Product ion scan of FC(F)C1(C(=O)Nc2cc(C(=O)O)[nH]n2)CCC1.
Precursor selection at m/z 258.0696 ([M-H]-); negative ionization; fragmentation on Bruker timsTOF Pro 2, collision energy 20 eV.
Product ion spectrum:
65.0148:87[C3HN2-] 131.0617:27 148.0583:41[C6H8F2NO-] 173.0537:999 214.0802:433[C9H10F2N3O-] 258.0702:620[C10H10F2N3O3-]
CCS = 151.3
